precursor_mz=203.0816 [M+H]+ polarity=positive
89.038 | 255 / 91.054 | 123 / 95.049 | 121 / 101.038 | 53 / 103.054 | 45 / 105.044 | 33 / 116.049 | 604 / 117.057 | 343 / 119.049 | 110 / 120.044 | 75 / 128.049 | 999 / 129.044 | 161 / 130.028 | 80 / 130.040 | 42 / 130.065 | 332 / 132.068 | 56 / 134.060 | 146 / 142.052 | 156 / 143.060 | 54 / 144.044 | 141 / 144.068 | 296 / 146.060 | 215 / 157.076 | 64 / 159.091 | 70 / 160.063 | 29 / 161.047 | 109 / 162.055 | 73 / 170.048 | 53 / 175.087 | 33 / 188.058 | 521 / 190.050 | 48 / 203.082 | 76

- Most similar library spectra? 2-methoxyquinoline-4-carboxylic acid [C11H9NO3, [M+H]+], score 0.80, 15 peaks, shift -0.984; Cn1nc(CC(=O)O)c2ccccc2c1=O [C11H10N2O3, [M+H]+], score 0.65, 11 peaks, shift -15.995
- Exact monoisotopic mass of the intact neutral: 202.0742
- Best-fit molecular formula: C11H10N2O2
- Annotate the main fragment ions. 188.058 C10H8N2O2+, 146.060 C9H8NO+, 144.068 C9H8N2+, 130.065 C9H8N+, 128.049 C9H6N+
- Best-matching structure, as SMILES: CNc1cc(C(=O)O)c2ccccc2n1
- Which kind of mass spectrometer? Orbitrap ID-X
- Energy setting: NCE 60%
